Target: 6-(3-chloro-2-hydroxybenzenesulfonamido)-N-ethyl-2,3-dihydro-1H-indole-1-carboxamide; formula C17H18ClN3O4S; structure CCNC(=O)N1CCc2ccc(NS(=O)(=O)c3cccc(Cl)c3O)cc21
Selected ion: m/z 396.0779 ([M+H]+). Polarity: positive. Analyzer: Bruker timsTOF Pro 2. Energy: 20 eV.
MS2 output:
No. | m/z (Th) | Abund % | Annotation
1 | 133.076 | 5 | C8H9N2+
2 | 134.084 | 8 | C8H10N2+
3 | 135.091 | 8 | C8H11N2+
4 | 161.072 | 8 | C9H9N2O+
5 | 205.122 | 100 | 
6 | 206.129 | 63 | C11H16N3O+
7 | 323.025 | 2 | C14H12ClN2O3S+
8 | 325.042 | 33 | C14H14ClN2O3S+
9 | 351.020 | 46 | C15H12ClN2O4S+
10 | 396.079 | 74 | C17H19ClN3O4S+
